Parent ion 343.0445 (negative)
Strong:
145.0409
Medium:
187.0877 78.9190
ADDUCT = [M-H]-
NEUTRAL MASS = 344.0524
FORMULA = C17H17BrN2O
FRAGMENTS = 187.0877 C11H11N2O-, 145.0409 C8H5N2O-, 78.9190 Br-
RDBE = 10
SMILES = CCCN1C(=O)c2ccccc2NC1c1ccc(Br)cc1
INSTRUMENT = Orbitrap ID-X
COLLISION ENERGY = NCE 20%
